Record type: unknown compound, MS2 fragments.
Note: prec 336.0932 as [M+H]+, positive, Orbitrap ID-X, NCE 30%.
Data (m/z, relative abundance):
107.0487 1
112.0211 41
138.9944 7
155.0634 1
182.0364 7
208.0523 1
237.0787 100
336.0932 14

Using [M+H]+, the arithmetic 336.0932 - 1.0073 gives 335.0859 Da for M.
Accurate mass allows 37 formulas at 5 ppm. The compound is C16H18ClN3OS (0.0 ppm, 9 rings plus double bonds).
Explained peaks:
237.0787 C12H14ClN2O+, loss of C4H5NS
182.0364 C9H9ClNO+, loss of C7H10N2S
138.9944 C7H4ClO+, loss of C9H15N3S
112.0211 C5H6NS+, loss of C11H13ClN2O
Substructures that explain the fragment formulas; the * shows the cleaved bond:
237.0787 *CN1CCN(C(=O)c2cccc(Cl)c2)CC1
138.9944 *C(=O)c1cccc(Cl)c1
112.0211 *Cc1nc(C)cs1
Verdict: Cc1csc(CN2CCN(C(=O)c3cccc(Cl)c3)CC2)n1 (formula C16H18ClN3OS).
